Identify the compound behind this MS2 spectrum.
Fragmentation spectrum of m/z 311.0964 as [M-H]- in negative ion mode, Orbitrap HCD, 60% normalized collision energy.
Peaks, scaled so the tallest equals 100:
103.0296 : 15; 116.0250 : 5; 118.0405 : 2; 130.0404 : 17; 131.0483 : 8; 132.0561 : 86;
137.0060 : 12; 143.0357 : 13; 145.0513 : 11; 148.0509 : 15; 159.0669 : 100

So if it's [M-H]-, the molecule itself is 311.0964 + 1.0073 = 312.1037 Da.
Within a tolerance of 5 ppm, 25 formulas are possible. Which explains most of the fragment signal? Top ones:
C13H14F2N4O3 +0.9 ppm, 96%
C9H13FN10S +2.4 ppm, 90%
C16H16N4OS -2.6 ppm, 100%
C10H18ClF5N2O +2.9 ppm, 54%
C16H13FN4O2 +4.6 ppm, 96%
Formula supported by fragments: C16H16N4OS, -2.6 ppm, RDBE 11.
Proposed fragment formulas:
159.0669 C8H7N4-, loss of C8H8OS
145.0513 C7H5N4-, loss of C9H10OS
143.0357 C7H3N4-, loss of C9H12OS
137.0060 C7H5OS-, loss of C9H10N4
132.0561 C7H6N3-, loss of C9H9NOS
131.0483 C7H5N3-, loss of C9H10NOS
130.0404 C7H4N3-, loss of C9H11NOS
Fragment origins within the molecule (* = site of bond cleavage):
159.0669 *CNc1ncnc2ncccc12
145.0513 *Nc1ncnc2ncccc12
143.0357 *Nc1ncnc2ncccc12
137.0060 *Sc1ccc(C(*)O)cc1
So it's CSc1ccc(C(O)CNc2ncnc3ncccc23)cc1, which fits C16H16N4OS.
Be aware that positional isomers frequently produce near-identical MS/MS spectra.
